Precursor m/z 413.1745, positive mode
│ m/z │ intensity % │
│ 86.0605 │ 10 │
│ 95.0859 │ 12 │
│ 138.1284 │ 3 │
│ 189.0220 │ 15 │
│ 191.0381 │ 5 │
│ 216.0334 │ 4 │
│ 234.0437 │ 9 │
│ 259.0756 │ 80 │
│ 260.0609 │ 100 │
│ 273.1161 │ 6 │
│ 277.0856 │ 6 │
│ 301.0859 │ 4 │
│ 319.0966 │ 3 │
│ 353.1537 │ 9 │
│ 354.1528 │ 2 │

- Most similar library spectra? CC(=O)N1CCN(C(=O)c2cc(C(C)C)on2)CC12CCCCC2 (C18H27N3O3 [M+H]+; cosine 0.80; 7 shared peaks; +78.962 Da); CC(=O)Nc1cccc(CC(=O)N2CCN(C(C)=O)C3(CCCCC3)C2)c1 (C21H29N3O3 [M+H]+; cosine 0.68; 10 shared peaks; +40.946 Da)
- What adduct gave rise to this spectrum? [M+H]+
- Enter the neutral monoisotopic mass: 412.1666
- Provide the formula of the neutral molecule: C22H25ClN4O2
- Label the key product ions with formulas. 260.0609 C13H11ClN3O+, 189.0220 C10H6ClN2+, 95.0859 C7H11+
- Molecular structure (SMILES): CC(=O)N1CCN(C(=O)c2ccnc(-c3ccc(Cl)cc3)n2)CC12CCCCC2
- State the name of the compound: 1-{4-[2-(4-chlorophenyl)pyrimidine-4-carbonyl]-1,4-diazaspiro[5.5]undecan-1-yl}ethan-1-one
- Instrument: Bruker timsTOF Pro 2
- Energy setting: 40 eV
- CCS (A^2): 194.5
